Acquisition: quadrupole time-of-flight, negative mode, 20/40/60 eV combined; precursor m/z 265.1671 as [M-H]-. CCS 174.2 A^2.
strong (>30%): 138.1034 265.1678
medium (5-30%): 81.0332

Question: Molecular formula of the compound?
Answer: C13H22N4O2
Question: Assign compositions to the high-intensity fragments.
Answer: 138.1034 C7H12N3-, 81.0332 C5H5O-
Question: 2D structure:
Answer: CC(C)Cn1cc(NC(=O)NC2CCOCC2)cn1
